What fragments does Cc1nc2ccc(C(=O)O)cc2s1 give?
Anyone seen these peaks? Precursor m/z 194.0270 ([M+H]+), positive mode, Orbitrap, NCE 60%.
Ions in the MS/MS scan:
dominant: m/z 109.0105
intermediate: m/z 65.0383, 148.0215 [C8H6NS+], 149.0293 [C8H7NS+], 150.0372 [C8H8NS+]
minor: m/z 68.9791, 97.0104, 194.0273 [C9H8NO2S+]
